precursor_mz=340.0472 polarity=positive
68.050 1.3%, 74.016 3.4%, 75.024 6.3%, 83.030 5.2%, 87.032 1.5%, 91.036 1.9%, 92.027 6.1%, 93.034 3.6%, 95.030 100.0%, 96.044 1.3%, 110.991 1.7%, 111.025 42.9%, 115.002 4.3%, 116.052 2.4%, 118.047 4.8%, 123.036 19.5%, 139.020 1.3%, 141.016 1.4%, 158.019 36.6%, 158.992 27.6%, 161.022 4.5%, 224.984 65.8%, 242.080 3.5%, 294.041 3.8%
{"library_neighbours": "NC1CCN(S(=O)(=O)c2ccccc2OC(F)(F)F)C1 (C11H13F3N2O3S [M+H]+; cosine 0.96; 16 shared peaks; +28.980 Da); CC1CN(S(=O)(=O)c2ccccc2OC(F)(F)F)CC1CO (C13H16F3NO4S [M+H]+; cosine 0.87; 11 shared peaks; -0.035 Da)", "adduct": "[M+H]+", "candidate_formulas": "C8H11F5N3O4P (-2.4 ppm), C12H12F3NO5S (+3.2 ppm), C12H7F2N5O5 (-4.7 ppm); 102 CHNOPSFCl formulas within 10 ppm", "formula": "C12H12F3NO5S", "precursor_ion": "C12H13F3NO5S+", "fragments": "294.041 C11H11F3NO3S+, 224.984 C7H4F3O3S+, 123.036 C3H9NO2S+", "smiles": "O=C(O)C1CCN(S(=O)(=O)c2ccccc2OC(F)(F)F)C1", "name": "1-[2-(trifluoromethoxy)benzenesulfonyl]pyrrolidine-3-carboxylic acid", "instrument": "Bruker timsTOF Pro 2", "collision_energy": "40 eV"}
